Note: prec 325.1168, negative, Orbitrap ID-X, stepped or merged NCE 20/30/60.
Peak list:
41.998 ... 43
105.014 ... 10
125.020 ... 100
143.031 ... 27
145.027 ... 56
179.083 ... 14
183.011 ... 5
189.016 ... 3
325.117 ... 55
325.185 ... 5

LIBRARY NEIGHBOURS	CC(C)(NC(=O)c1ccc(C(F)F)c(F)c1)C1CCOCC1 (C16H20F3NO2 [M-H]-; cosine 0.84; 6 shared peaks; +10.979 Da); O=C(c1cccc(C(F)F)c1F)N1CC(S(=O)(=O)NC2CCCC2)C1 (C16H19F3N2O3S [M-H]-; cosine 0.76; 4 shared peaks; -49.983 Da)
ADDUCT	[M-H]-
CANDIDATE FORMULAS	C16H17F3N2O2 (-0.4 ppm), C11H23FN4O2S2 (-1.7 ppm), C17H21F2O2P (-2.0 ppm), C9H17F3N8S (-2.5 ppm), C18H21ClF2O (-2.5 ppm); 30 CHNOPSFCl formulas within 5 ppm
FORMULA	C16H17F3N2O2
FRAGMENTS	145.027 C7H4F3-; 125.020 C7H3F2-; 41.998 CNO-
DIAGNOSTIC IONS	41.998 = cyanate
RDBE	8
SMILES	O=C1CCC(NC(=O)c2cccc(C(F)F)c2F)C2(CCC2)N1
NAME	3-(difluoromethyl)-2-fluoro-N-{6-oxo-5-azaspiro[3.5]nonan-9-yl}benzamide
